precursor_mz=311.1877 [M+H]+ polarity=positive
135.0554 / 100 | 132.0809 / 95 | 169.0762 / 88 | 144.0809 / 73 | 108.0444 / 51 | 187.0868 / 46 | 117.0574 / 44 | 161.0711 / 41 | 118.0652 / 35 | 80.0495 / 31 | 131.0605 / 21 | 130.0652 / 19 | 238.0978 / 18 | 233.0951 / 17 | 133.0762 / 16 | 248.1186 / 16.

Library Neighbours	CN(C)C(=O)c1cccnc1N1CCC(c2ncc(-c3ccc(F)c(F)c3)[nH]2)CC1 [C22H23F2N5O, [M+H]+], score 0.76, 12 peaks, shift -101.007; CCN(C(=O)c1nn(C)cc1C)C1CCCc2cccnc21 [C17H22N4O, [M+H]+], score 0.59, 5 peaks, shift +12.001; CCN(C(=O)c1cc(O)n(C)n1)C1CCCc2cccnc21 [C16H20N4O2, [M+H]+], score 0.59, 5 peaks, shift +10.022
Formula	C18H22N4O
Groups	amide, pyridine, piperidine
Smiles	CN(C)C(=O)c1cccnc1N1CCC(c2ccccn2)CC1
Instrument	Orbitrap ID-X
Collision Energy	60% (normalized)
